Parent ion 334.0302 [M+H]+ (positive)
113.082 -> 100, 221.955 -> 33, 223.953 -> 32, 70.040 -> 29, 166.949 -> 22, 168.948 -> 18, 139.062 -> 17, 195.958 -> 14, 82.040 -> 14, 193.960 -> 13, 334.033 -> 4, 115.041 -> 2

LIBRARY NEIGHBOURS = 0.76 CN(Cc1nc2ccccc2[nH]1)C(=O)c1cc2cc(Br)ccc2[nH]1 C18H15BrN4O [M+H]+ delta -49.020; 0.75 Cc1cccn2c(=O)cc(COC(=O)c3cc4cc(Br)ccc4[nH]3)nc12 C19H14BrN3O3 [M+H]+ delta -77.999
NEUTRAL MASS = 333.0225
FORMULA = C13H12BrN5O
FRAGMENTS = 221.955 C9H5BrNO+, 139.062 C5H7N4O+, 113.082 C4H9N4+, 82.040 C3H4N3+, 70.040 C2H4N3+
SMILES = CN(Cc1nnc[nH]1)C(=O)c1cc2cc(Br)ccc2[nH]1
INSTRUMENT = Bruker timsTOF Pro 2
COLLISION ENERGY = stepped 20/40/60 eV
CCS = 171.1
